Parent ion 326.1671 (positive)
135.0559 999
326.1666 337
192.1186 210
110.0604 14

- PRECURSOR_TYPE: [M+H]+
- What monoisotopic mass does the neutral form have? 325.1590
- Write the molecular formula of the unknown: C19H20FN3O
- Molecular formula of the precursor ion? C19H21FN3O+
- For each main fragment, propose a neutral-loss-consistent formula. 192.1186 C12H15FN+, 135.0559 C7H7N2O+
- Top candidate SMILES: Cc1cc(NC(=O)N2CCC(=Cc3cccc(F)c3)CC2)ccn1
- Which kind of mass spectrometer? Bruker timsTOF Pro 2
- CE: 20 eV
- CCS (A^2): 189.8
